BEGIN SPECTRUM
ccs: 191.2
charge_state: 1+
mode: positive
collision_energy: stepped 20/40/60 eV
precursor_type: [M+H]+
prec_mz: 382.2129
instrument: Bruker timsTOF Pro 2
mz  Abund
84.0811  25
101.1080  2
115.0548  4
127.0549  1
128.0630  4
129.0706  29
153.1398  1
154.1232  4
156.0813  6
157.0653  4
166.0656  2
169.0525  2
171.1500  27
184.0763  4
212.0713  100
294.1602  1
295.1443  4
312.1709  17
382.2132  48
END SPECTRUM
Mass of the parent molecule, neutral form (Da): 381.2052
Main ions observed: 312.1709 C18H22N3O2+, 295.1443 C18H19N2O2+, 212.0713 C13H10NO2+, 184.0763 C12H10NO+, 171.1500 C9H19N2O+, 156.0813 C11H10N+, 154.1232 C9H16NO+, 84.0811 C5H10N+
What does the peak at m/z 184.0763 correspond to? C12H10NO+
Hallmark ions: 84.0811 = tetrahydropyridinium (piperidine type)
Neutral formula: C22H27N3O3
SMILES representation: CCCC(=O)NC1CCCN(C(=O)c2cc(-c3ccccc3)c(C)[nH]c2=O)C1
Compound: N-[1-(6-methyl-2-oxo-5-phenyl-1,2-dihydropyridine-3-carbonyl)piperidin-3-yl]butanamide
